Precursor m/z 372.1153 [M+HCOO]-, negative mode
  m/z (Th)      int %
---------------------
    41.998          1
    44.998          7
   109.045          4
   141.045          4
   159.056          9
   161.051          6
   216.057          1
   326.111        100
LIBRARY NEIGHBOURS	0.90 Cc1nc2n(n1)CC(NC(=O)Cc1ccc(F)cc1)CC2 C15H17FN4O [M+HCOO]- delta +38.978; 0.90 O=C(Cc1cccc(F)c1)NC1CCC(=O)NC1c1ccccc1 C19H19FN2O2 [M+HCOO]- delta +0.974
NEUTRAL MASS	327.1183
CANDIDATE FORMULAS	C11H12F3N9 (+1.0 ppm), C7H17F4N5O5 (+1.6 ppm), C11H23FN3O3PS (-3.3 ppm), C18H15F2N3O (-3.7 ppm), C12H23ClFN3O2S (-3.8 ppm); 23 CHNOPSFCl formulas within 5 ppm
FORMULA	C18H15F2N3O
FRAGMENTS	326.111 C18H14F2N3O-, 161.051 C9H6FN2-, 141.045 C9H5N2-, 109.045 C7H6F-
SMILES	Cc1ccc(F)cc1C(=O)NCc1ccc(-n2ccnc2)c(F)c1
INSTRUMENT	Orbitrap ID-X
COLLISION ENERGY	merged NCE 15/20/60
